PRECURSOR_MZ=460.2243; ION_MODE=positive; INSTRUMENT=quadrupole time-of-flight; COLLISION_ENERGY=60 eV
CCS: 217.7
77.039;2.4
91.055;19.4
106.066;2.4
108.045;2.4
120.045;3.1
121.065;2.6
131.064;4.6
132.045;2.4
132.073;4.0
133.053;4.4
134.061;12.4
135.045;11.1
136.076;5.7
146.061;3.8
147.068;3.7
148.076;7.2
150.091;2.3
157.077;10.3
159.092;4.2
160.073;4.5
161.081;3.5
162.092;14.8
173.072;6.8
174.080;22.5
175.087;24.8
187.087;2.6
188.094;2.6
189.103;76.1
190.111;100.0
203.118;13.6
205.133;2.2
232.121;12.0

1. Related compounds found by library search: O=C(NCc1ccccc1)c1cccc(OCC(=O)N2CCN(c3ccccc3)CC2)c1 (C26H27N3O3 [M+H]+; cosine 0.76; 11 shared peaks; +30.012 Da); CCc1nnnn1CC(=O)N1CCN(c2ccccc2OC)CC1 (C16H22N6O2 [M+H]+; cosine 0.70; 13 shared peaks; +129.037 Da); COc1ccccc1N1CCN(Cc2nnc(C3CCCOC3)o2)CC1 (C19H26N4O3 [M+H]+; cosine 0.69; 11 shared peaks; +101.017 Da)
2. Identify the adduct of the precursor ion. [M+H]+
3. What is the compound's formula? C27H29N3O4
4. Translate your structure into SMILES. COc1ccccc1N1CCN(C(=O)COc2ccccc2C(=O)NCc2ccccc2)CC1
